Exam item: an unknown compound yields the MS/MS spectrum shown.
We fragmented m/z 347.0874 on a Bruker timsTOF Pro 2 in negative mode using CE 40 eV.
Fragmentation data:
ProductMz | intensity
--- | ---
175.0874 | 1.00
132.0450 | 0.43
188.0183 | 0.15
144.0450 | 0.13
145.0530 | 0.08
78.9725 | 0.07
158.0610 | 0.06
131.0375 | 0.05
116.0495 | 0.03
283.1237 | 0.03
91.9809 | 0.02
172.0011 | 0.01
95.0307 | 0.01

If [M-H]- is correct, the neutral compound is 347.0874 + 1.0073 = 348.0947 Da.
108 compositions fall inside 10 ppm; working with C17H17FN2O3S (+0.8 ppm; RDBE 10).
Explaining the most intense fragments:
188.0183 C7H7FNO2S-, loss of C10H9NO
175.0874 C10H11N2O-, loss of C7H5FO2S
158.0610 C10H8NO-, loss of C7H8FNO2S
145.0530 C9H7NO-, loss of C8H9FNO2S
144.0450 C9H6NO-, loss of C8H10FNO2S
132.0450 C8H6NO-, loss of C9H10FNO2S
131.0375 C8H5NO-, loss of C9H11FNO2S
78.9725 HNO2S-, loss of C17H15FNO
Annotated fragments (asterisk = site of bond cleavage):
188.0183 *NS(=O)(=O)Cc1cccc(F)c1
175.0874 *NCCN1C(=O)Cc2ccccc21
158.0610 *CCN1C(=O)Cc2ccccc21
145.0530 *CN1C(=O)Cc2ccccc21
The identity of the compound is O=C1Cc2ccccc2N1CCNS(=O)(=O)Cc1cccc(F)c1, formula C17H17FN2O3S.
